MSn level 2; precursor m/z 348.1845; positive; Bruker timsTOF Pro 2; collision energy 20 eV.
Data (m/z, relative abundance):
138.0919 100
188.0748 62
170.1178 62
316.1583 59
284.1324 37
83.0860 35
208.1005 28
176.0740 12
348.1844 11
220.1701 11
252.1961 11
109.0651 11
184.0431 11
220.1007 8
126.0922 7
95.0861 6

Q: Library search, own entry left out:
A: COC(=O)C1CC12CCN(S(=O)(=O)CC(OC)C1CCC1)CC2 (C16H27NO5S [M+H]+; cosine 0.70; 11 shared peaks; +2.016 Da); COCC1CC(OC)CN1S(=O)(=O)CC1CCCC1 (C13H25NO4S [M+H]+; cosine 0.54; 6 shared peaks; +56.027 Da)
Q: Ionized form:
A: [M+H]+
Q: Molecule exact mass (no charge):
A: 347.1766
Q: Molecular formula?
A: C16H29NO5S
Q: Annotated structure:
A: O(C)C(=O)C1CC12CCN(S(=O)(=O)CC(CC(C)C)OC)CC2
